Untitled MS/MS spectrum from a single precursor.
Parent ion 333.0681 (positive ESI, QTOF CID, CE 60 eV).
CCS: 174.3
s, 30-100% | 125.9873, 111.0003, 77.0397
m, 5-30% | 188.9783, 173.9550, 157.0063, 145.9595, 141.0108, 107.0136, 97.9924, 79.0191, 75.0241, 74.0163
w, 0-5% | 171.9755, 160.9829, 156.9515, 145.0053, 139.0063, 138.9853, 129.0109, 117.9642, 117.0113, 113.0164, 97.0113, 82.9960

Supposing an [M+H]+ ion, M works out to 333.0681 - 1.0073 = 332.0608 Da.
Formula: C13H17ClN2O4S, +3.2 ppm, RDBE 6 (one of 104 candidates at 10 ppm).
Interpreting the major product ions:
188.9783 C7H6ClO2S+, loss of C6H12N2O2
157.0063 C5H5N2O2S+, loss of C8H13ClO2
111.0003 C6H4Cl+, loss of C7H14N2O4S
77.0397 C6H5+, loss of C7H13ClN2O4S; phenyl
75.0241 C6H3+, loss of C7H15ClN2O4S
Fragmentation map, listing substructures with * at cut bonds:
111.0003 *c1ccc(*)c(Cl)c1
Verdict: COc1ccc(S(=O)(=O)NC2C(=O)NCC2(C)C)cc1Cl (formula C13H17ClN2O4S).
